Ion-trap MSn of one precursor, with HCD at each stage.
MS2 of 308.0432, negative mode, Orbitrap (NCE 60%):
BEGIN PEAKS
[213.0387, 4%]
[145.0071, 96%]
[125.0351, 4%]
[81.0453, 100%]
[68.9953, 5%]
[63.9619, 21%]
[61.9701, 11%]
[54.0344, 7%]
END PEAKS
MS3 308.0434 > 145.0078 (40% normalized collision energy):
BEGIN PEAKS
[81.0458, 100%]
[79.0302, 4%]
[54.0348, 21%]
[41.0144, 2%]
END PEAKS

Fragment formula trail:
C9H9F3N5O2S- -(C5H4F3N3)-> C4H5N2O2S-
Ion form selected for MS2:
[M-H]-
Formula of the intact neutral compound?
C9H10F3N5O2S
Structure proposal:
Cn1cc(S(=O)(=O)Nc2cn(C)nc2C(F)(F)F)cn1
